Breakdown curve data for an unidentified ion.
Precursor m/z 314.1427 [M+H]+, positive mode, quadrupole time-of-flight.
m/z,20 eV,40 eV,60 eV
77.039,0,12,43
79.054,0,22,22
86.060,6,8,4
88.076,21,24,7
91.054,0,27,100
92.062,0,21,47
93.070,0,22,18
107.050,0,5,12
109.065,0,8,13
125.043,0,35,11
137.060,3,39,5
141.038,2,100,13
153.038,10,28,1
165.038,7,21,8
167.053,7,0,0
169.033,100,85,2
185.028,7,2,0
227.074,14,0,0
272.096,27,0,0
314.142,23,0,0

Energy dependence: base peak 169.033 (C8H9O2S+) at low CE -> 91.054 (C7H7+) at high CE.
{"formula": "C15H23NO4S", "smiles": "CCCOc1cc(C)c(C)cc1S(=O)(=O)N1CCOCC1"}
